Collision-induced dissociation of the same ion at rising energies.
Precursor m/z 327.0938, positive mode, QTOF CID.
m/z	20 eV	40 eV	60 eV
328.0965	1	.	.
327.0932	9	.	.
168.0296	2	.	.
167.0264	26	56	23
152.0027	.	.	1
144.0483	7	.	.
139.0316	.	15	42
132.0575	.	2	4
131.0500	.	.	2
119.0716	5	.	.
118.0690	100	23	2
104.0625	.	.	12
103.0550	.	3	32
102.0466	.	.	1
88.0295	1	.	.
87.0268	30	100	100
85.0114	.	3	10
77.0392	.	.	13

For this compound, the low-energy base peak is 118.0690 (C5H12NS+) and the high-energy base peak is 87.0268 (C4H7S+).
{"adduct": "[M+H]+", "fragments": "167.0264 C9H8ClO+; 139.0316 C8H8Cl+; 118.0690 C5H12NS+; 104.0625 C8H8+; 103.0550 C8H7+; 87.0268 C4H7S+; 77.0392 C6H5+", "formula": "C15H19ClN2O2S", "smiles": "CN(C(=O)NCc1cc(Cl)cc2c1OCC2)C1CCSC1"}
